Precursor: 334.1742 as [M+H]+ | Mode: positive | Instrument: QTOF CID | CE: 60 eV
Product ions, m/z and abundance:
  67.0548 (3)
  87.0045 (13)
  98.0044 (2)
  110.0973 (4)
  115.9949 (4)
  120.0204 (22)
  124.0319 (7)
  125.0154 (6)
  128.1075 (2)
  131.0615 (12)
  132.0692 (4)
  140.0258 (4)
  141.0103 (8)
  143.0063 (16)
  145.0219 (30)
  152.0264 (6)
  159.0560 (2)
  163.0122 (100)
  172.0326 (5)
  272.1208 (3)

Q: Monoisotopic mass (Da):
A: 333.1664
Q: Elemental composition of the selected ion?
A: C15H23F3N3O2+
Q: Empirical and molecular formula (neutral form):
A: C15H22F3N3O2
Q: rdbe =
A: 5
Q: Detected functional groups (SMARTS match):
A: amide, alcohol, piperidine, pyrazole, trifluoromethyl
Q: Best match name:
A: {4-methyl-1-[1-(propan-2-yl)-5-(trifluoromethyl)-1H-pyrazole-4-carbonyl]piperidin-4-yl}methanol
Q: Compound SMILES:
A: CC(C)n1ncc(C(=O)N2CCC(C)(CO)CC2)c1C(F)(F)F
